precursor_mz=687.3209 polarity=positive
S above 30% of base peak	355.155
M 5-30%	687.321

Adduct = [2M+Na]+
Formula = C14H22F2N4O3
Instrument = Bruker timsTOF Pro 2
Collision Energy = 20 eV
Ccs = 268.6
